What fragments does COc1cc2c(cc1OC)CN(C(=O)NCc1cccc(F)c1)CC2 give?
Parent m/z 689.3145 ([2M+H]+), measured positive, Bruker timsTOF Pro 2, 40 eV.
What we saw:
{"mz": [345.161,194.118,220.097,165.091],
 "relInt": [1.00,0.77,0.14,0.06]}
Ion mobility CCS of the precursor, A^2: 255.2
